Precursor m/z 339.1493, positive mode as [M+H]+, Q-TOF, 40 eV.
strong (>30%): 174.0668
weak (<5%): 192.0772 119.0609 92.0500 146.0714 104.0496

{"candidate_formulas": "C13H16F2N8O (+1.5 ppm), C15H22N4O3S (+2.3 ppm), C20H22N2OS (-9.6 ppm); 53 CHNOPSFCl formulas within 10 ppm", "formula": "C15H22N4O3S", "fragments": "174.0668 C9H8N3O+", "smiles": "CC(C)(C)S(=O)(=O)CCNC(=O)c1cnn(C)c1-n1cccc1"}
